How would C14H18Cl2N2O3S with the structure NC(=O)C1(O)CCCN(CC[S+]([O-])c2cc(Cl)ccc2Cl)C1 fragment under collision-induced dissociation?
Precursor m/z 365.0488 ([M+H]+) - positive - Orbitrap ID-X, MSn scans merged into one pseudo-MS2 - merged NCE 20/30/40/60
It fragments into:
Peak m/z;abundance
56.049;187
80.049;48
82.065;105
98.096;84
126.079;97
126.091;620
153.102;89
171.113;999
